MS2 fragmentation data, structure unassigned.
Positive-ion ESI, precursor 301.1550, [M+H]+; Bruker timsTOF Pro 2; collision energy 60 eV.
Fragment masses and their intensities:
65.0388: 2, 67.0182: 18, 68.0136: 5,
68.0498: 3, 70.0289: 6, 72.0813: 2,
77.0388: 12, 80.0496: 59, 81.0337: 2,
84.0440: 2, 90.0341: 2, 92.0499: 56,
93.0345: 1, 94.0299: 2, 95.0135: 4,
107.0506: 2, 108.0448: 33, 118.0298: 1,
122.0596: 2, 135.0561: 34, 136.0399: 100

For [M+H]+ the neutral molecule weighs 301.1550 - 1.0073 = 300.1477.
32 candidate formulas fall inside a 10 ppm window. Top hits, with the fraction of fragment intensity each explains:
C17H20N2O3 +1.1 ppm, 100%
C10H20N8OS -1.2 ppm, 100%
C14H21FN2O4 -2.7 ppm, 100%
C12H21ClN6O +4.0 ppm, 100%
Rather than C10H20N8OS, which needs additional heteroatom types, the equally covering C17H20N2O3 is selected (+1.1 ppm, RDBE 9).
Fragment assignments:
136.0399 C7H6NO2+, loss of C10H15NO
135.0561 C7H7N2O+, loss of C10H14O2
108.0448 C6H6NO+, loss of C11H15NO2
95.0135 C5H3O2+, loss of C12H18N2O
92.0499 C6H6N+, loss of C11H15NO3
80.0496 C5H6N+, loss of C12H15NO3
77.0388 C6H5+, loss of C11H16N2O3; phenyl
67.0182 C4H3O+, loss of C13H18N2O2
Structure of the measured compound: 6-methyl-4-oxo-N-(2-phenoxybutyl)-1,4-dihydropyridine-3-carboxamide, C17H20N2O3, CCC(CNC(=O)c1c[nH]c(C)cc1=O)Oc1ccccc1.
No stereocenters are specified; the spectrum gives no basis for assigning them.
